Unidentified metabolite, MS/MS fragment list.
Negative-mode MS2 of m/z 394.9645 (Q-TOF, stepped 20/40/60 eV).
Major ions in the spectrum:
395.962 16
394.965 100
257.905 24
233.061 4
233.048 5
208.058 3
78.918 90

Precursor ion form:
[M-H]-
m/z 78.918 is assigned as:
Br-
Neutral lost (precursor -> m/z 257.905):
C6H7N3O
Neutral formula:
C14H13BrN4OS2
Which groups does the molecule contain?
amide, thiophene, imidazole, thiazole, aryl bromide
Connectivity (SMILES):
O=C(Cc1csc(-c2cc(Br)cs2)n1)NCCn1ccnc1
